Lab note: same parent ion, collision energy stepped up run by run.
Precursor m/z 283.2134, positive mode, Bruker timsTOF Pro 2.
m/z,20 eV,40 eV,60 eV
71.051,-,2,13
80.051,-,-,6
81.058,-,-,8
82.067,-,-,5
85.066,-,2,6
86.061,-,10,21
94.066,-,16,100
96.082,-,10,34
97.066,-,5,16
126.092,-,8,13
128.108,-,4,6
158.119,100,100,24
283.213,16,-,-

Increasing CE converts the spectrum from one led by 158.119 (C8H16NO2+) to one led by 94.066 (C6H8N+).
Question: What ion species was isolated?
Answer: [M+H]+
Question: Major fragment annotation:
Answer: 158.119 C8H16NO2+; 126.092 C7H12NO+; 97.066 C6H9O+; 96.082 C6H10N+; 94.066 C6H8N+; 86.061 C4H8NO+; 71.051 C4H7O+
Question: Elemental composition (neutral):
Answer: C14H26N4O2
Question: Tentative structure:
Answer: O(C)C1CC(COC)N(Cc2nnc(C)n2CCC)C1
